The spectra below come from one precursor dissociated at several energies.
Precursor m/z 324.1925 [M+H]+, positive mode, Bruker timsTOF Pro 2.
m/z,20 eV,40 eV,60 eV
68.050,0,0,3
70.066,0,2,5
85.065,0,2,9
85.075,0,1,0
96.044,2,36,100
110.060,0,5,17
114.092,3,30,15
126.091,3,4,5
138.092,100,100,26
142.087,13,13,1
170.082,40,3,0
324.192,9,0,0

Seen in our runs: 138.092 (C8H12NO+) tops the low-energy scan, 96.044 (C5H6NO+) tops the high-energy scan.
fragments: 170.082 C8H12NO3+; 142.087 C7H12NO2+; 138.092 C8H12NO+; 114.092 C6H12NO+; 110.060 C6H8NO+; 96.044 C5H6NO+
formula: C16H25N3O4
smiles: C1(O)CCCCN(CC(=O)NCc2oc(CCC)nc2C)C1=O
name: 2-(3-hydroxy-2-oxoazepan-1-yl)-N-[(4-methyl-2-propyl-1,3-oxazol-5-yl)methyl]acetamide
